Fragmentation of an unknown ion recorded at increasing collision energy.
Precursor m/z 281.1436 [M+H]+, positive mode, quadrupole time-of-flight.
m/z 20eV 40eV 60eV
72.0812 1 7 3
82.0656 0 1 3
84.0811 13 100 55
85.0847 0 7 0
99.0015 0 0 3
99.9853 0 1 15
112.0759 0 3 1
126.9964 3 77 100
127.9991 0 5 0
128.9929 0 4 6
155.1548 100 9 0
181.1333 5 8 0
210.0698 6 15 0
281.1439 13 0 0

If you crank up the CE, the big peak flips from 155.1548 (C9H19N2+) to 126.9964 (C4H3N2OS+).
Question: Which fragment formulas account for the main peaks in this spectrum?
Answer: 210.0698 C9H12N3OS+; 155.1548 C9H19N2+; 126.9964 C4H3N2OS+; 84.0811 C5H10N+
Question: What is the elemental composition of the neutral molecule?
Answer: C13H20N4OS
Question: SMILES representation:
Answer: O=C(Nc1nccs1)N1CCCC1CN1CCCC1
